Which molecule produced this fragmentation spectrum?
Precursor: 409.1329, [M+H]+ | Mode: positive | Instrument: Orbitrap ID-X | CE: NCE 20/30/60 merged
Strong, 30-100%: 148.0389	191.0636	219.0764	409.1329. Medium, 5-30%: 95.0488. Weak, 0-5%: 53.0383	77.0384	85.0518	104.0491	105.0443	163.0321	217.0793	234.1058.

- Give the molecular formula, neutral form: C21H20N4O3S
- Tentative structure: O=C(Cn1c(=O)oc2ccccc21)NCCn1nc(-c2cccs2)cc1C1CC1
